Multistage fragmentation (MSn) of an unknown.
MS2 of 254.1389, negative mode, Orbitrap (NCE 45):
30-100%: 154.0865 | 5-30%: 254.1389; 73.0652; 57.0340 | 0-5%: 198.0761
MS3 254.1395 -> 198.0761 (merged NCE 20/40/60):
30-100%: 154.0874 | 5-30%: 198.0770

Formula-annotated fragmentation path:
C13H20NO4- -(C4H8)-> C9H12NO4-
Which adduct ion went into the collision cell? [M-H]-. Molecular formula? C13H21NO4. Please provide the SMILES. CC(C)(C)OC(=O)N1CC2CCC(C1)C2C(=O)O.
